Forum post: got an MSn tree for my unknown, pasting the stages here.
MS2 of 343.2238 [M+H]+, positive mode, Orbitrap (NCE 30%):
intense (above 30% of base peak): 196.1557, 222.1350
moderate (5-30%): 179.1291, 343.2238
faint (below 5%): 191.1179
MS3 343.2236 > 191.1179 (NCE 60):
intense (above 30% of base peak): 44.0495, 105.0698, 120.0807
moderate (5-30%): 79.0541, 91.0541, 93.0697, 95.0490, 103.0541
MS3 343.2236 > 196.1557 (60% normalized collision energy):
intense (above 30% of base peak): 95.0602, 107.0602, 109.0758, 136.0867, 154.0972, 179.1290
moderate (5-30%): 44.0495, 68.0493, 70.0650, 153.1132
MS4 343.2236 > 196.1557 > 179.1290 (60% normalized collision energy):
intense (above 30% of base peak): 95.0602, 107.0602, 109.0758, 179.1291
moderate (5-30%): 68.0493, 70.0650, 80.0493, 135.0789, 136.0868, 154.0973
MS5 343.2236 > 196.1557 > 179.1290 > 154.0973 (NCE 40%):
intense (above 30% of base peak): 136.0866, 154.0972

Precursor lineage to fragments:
C18H27N6O+ -(C7H12N4)-> C11H15N2O+
C18H27N6O+ -(C9H9NO)-> C9H18N5+ -(H3N)-> C9H15N4+
What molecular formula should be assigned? C18H26N6O
Translate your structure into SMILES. Cc1cc(N(C)C)nc(NCCNC(=O)Nc2ccc(C)c(C)c2)n1
